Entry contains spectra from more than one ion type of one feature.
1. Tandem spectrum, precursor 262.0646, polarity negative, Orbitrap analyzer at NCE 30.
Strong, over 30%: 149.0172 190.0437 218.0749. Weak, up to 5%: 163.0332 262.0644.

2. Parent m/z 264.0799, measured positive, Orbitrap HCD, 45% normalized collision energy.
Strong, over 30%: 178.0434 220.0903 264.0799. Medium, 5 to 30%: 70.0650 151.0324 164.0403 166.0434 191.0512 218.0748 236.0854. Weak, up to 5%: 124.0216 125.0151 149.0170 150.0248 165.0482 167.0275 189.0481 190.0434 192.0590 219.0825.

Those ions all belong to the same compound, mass 263.0719 from 262.0646 as [M-H]-, 263.0726 from 264.0799 as [M+H]+.
{"formula": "C12H13N3O2S", "fragments": "from the [M-H]- precursor, 218.0749 C11H12N3S-, 190.0437 C9H8N3S-, 163.0332 C8H7N2S-, 149.0172 C7H5N2S-", "smiles": "Cc1cc2c(N3CCCC3C(=O)O)ncnc2s1"}
